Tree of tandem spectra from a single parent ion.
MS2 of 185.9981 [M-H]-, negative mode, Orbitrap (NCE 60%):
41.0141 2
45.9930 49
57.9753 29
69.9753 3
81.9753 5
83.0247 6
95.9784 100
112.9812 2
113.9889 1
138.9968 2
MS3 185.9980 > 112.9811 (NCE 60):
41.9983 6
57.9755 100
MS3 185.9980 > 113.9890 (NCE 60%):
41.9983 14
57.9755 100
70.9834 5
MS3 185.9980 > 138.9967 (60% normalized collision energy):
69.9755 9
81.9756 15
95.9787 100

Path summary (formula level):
C5H4N3O3S- -(C2H3NO2)-> C3HN2OS-
C5H4N3O3S- -(C2H2NO2)-> C3H2N2OS-
C5H4N3O3S- -(HNO2)-> C5H3N2OS-
1. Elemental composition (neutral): C5H5N3O3S
2. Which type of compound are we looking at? N-arylamides
3. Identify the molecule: Nithiamide
4. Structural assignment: CC(=O)Nc1ncc([N+](=O)[O-])s1
